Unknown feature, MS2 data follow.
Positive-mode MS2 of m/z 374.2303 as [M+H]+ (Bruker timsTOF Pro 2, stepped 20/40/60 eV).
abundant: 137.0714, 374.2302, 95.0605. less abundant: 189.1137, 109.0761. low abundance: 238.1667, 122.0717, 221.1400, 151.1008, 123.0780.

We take [M+H]+, so the intact neutral weighs 374.2303 - 1.0073 = 373.2230 Da.
formula_candidates=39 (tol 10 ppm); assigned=C18H27N7O2; error=+1.1 ppm; rdbe=9
Fragments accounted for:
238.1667 C11H20N5O+, loss of C7H8N2O
221.1400 C11H17N4O+, loss of C7H11N3O
189.1137 C10H13N4+, loss of C8H15N3O2
137.0714 C7H9N2O+, loss of C11H19N5O
122.0717 C6H8N3+, loss of C12H20N4O2
109.0761 C6H9N2+, loss of C12H19N5O2
95.0605 C5H7N2+, loss of C13H21N5O2
Observed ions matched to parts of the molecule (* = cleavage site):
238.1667 *NC1CN(c2ccnc(N(C)C)n2)CC1OC
221.1400 *C1CN(c2ccnc(N(C)C)n2)CC1OC
189.1137 *C1CN(c2ccnc(N(C)C)n2)CC1*
137.0714 *C(=O)CCc1nccn1C
Verdict: COC1CN(c2ccnc(N(C)C)n2)CC1NC(=O)CCc1nccn1C (formula C18H27N7O2).
